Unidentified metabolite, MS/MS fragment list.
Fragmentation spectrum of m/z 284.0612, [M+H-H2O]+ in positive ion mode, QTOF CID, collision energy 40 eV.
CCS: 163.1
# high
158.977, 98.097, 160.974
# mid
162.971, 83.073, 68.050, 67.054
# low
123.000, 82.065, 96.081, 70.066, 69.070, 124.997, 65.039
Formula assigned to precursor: C14H16Cl2NO+
Formula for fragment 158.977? C7H5Cl2+
Candidate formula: C14H17Cl2NO2
Identify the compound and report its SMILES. CN(CC(O)C1CC1)C(=O)Cc1ccc(Cl)c(Cl)c1
